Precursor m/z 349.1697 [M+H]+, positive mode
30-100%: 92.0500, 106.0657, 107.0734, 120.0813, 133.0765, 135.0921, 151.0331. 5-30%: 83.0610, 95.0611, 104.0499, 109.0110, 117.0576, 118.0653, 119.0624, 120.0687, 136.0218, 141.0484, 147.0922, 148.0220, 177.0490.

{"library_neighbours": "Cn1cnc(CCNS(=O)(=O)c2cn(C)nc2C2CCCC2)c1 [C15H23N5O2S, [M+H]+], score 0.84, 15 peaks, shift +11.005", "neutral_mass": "348.1620", "candidate_formulas": "C12H27F2N2O5P (-0.4 ppm), C17H24N4O2S (+1.2 ppm), C12H25ClN8S (+3.7 ppm), C17H21FN4O3 (+7.6 ppm), C13H26F2O8 (+8.2 ppm); 57 CHNOPSFCl formulas within 10 ppm", "formula": "C17H24N4O2S", "precursor_ion": "C17H25N4O2S+", "rdbe": "8", "name": "3-cyclopentyl-1-methyl-N-[2-(3-methylpyridin-2-yl)ethyl]-1H-pyrazole-4-sulfonamide", "smiles": "Cc1cccnc1CCNS(=O)(=O)c1cn(C)nc1C1CCCC1", "instrument": "Bruker timsTOF Pro 2", "collision_energy": "60 eV", "ccs": "185.5"}
